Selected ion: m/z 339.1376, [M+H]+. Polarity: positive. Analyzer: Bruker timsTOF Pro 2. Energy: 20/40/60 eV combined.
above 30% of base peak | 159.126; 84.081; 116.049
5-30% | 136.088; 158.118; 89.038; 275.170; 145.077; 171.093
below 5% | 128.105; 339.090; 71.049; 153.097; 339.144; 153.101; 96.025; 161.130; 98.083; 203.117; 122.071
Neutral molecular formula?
C16H22N2O4S
Identified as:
3-({[6-(methoxymethyl)-2,2-dimethylmorpholin-4-yl]sulfonyl}methyl)benzonitrile
Output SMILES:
COCC1CN(S(=O)(=O)Cc2cccc(C#N)c2)CC(C)(C)O1
